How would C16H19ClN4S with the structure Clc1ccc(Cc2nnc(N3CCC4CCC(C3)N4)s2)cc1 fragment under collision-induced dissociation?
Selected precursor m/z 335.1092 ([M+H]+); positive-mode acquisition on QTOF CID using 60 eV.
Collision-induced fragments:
67.043 2 C4H5N+
77.039 3 C6H5+
79.055 4 C6H7+
80.050 7 C5H6N+
81.071 2 C6H9+
82.066 19 C5H8N+
84.082 3 C5H10N+
89.039 3 C7H5+
91.055 3 C7H7+
94.065 2 C6H8N+
110.097 4 C7H12N+
114.013 3 C3H4N3S+
116.050 3
125.016 100 C7H6Cl+
151.020 3 C6H5N3S+
208.994 6 C9H6ClN2S+
226.021 6 C9H9ClN3S+
238.022 5 C10H9ClN3S+
264.036 3 C12H11ClN3S+
290.054 2 C14H13ClN3S+
